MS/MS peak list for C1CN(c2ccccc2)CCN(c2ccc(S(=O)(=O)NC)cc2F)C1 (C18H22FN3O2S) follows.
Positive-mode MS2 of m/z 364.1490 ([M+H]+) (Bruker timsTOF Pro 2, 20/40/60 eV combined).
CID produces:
#m/z Height
77.039 3
106.066 21
118.066 4
120.082 16
123.049 6
132.082 3
134.097 19
136.057 4
137.064 13
217.045 17
231.061 21
245.076 14
269.146 6
336.119 6
364.150 100
Collision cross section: 187.1
